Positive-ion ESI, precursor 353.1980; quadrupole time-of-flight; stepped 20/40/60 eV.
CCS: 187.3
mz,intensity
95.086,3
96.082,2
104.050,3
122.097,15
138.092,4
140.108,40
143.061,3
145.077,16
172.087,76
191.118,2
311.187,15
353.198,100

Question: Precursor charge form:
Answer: [M+H]+
Question: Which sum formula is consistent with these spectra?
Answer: C20H24N4O2
Question: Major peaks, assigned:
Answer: 311.187 C18H23N4O+, 172.087 C10H10N3+, 140.108 C8H14NO+, 138.092 C8H12NO+, 122.097 C8H12N+
Question: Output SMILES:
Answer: C(CC1CCN(C(C)=O)CC1)C(=O)Nc1cnc(-c2ccccc2)nc1
Question: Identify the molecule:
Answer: 3-(1-acetylpiperidin-4-yl)-N-(2-phenylpyrimidin-5-yl)propanamide
